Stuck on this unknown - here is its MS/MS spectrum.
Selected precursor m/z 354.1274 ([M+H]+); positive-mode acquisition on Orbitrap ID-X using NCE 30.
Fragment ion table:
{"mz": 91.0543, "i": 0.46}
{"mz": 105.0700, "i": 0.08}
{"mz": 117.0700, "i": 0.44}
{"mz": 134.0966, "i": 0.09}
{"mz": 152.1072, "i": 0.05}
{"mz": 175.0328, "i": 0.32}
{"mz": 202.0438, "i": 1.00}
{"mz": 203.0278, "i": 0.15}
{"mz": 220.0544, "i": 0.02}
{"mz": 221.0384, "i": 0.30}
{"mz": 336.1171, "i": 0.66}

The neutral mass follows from [M+H]+ as 354.1274 - 1.0073 = 353.1201 Da.
formula_candidates=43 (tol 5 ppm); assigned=C19H19N3O2S; error=+0.9 ppm; rdbe=12
Taking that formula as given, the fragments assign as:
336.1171 C19H18N3OS+, loss of water (H2O)
203.0278 C10H7N2OS+, loss of C9H13NO
202.0438 C10H8N3S+, loss of C9H12O2
175.0328 C9H7N2S+, loss of C10H13NO2
152.1072 C9H14NO+, loss of C10H6N2OS
134.0966 C9H12N+, loss of C10H8N2O2S
117.0700 C9H9+, loss of C10H11N3O2S
105.0700 C8H9+, loss of C11H11N3O2S
91.0543 C7H7+, loss of C12H13N3O2S; benzyl/tropylium
Output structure O=C(Cc1csc(-c2ccccn2)n1)NC(CO)Cc1ccccc1, formula C19H19N3O2S.
